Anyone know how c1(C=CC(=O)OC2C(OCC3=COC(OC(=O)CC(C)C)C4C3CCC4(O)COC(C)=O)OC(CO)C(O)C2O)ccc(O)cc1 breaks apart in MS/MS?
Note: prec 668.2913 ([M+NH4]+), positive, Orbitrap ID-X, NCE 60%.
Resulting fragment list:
{Peak: 147.0438 / 100; Peak: 119.0489 / 19; Peak: 91.0539 / 15; Peak: 79.0539 / 12; Peak: 107.0852 / 11; Peak: 117.0695 / 9; Peak: 135.0802 / 8; Peak: 105.0696 / 4; Peak: 163.0751 / 4; Peak: 115.0539 / 4; Peak: 93.0332 / 3; Peak: 107.0488 / 3}
